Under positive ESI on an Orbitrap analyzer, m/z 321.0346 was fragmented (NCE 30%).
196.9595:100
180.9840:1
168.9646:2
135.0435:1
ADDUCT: [M+H]+
FORMULA: C13H13BrN4O
FRAGMENTS: 196.9595 C8H6BrO+
SMILES: Cc1c(Br)cccc1C(=O)N1CC(n2nccn2)C1
